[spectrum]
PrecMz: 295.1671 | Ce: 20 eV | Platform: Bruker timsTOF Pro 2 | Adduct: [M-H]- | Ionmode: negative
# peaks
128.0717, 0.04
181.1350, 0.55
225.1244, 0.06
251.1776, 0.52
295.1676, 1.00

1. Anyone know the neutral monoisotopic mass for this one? 296.1736
2. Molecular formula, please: C15H24N2O4
3. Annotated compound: 1-(1-butanoylpyrrolidine-2-carbonyl)piperidine-3-carboxylic acid
4. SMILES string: CCCC(=O)N1CCCC1C(=O)N1CCCC(C(=O)O)C1
